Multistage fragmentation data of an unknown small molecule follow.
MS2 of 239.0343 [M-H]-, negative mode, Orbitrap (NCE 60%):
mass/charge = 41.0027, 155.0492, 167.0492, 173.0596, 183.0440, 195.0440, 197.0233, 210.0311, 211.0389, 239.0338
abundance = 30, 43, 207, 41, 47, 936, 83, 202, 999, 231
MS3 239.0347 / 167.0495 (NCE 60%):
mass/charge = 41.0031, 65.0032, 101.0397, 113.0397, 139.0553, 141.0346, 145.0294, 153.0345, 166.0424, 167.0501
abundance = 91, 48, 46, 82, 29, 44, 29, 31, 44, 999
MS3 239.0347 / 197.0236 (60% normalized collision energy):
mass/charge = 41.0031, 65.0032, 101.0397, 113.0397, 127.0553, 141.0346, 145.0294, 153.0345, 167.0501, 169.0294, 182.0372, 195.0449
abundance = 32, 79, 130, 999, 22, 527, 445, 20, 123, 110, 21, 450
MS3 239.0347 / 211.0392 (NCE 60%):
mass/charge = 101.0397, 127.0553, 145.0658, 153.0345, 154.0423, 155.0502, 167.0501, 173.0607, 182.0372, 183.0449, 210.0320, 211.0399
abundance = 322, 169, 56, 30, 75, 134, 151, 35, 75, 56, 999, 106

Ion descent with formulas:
C14H7O4-, minus C2O3 gives C12H7O-
C14H7O4-, minus C2H2O gives C12H5O3-
C14H7O4-, minus CO gives C13H7O3-
1. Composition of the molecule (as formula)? C14H8O4
2. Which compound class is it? Benzenoids > Anthracenes
3. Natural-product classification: Polyketides > Polycyclic aromatic polyketides
4. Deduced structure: O=C1c2ccccc2C(=O)c2c(O)cc(O)cc21
5. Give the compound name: Xanthopurpurin
6. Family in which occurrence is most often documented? Rubiaceae
